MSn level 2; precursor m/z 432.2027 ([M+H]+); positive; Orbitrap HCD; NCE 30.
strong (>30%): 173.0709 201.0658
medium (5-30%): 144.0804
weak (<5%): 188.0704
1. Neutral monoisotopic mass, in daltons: 431.1957
2. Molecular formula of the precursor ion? C24H26N5O3+
3. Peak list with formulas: 201.0658 C11H9N2O2+; 173.0709 C10H9N2O+; 144.0804 C10H10N+
4. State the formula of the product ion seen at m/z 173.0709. C10H9N2O+
5. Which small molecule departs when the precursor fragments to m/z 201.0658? C13H17N3O
6. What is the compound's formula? C24H25N5O3
7. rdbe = 15
8. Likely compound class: Organic acids and derivatives > Carboxylic acids and derivatives
9. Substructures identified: amide, benzene ring, indole, pyrimidine
10. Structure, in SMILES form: CC(NC(=O)C(C)n1cnc2ccccc2c1=O)C(=O)NCCc1c[nH]c2ccccc12
